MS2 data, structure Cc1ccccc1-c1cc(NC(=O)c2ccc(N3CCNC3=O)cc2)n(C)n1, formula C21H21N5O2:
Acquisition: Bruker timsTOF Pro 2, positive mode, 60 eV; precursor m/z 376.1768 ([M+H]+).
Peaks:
minor [below 5%] | 104.0502 [C7H6N+]	118.0416	133.0767 [C8H9N2+]	146.0605 [C9H8NO+]
intermediate [5-30%] | 91.0548 [C7H7+]	117.0578 [C8H7N+]	118.0655 [C8H8N+]	133.0499	161.0712 [C9H9N2O+]	188.1188 [C11H14N3+]
dominant [above 30% of base peak] | 105.0578 [C7H7N+]	189.0663 [C10H9N2O2+]
CCS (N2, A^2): 204.6
